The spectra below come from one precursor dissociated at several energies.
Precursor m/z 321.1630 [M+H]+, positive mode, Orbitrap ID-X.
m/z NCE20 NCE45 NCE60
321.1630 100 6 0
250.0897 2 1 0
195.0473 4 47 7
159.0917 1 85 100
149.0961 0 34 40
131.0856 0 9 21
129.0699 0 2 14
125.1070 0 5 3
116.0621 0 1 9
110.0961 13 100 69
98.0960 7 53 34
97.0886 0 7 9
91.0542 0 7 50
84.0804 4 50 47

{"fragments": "195.0473 C10H11O2S+; 131.0856 C10H11+; 129.0699 C10H9+; 110.0961 C7H12N+; 98.0960 C6H12N+; 91.0542 C7H7+; 84.0804 C5H10N+", "formula": "C17H24N2O2S", "smiles": "O=S(=O)(c1ccc2c(c1)CCCC2)N1CC(N2CCCC2)C1"}
